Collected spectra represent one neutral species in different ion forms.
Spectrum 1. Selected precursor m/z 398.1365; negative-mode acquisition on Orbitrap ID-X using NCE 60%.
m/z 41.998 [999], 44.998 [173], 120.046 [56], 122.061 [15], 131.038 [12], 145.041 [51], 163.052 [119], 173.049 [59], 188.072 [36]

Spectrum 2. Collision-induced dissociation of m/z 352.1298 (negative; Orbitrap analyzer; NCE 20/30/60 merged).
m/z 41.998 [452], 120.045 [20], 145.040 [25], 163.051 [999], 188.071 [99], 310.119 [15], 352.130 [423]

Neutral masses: 353.1383 from 398.1365 as [M+HCOO]-; 353.1371 from 352.1298 as [M-H]-.
Question: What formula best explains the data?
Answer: C19H19N3O4
Question: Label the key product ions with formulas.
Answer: from the [M+HCOO]- precursor, 173.049 C10H7NO2-; 163.052 C8H7N2O2-; 145.041 C8H5N2O-; 120.046 C7H6NO-; 41.998 CNO-
Question: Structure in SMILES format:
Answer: COc1cccc(N2CC(NC(=O)c3cccc(C(N)=O)c3)CC2=O)c1
